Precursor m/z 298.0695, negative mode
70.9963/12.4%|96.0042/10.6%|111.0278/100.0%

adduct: [M-H]-
formula: C12H17N3O2S2
smiles: Cc1cc(S(=O)(=O)Nc2cc(C(C)C)n[nH]2)sc1C
name: 4,5-dimethyl-N-[3-(propan-2-yl)-1H-pyrazol-5-yl]thiophene-2-sulfonamide
instrument: Bruker timsTOF Pro 2
collision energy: 60 eV
ccs: 170.5
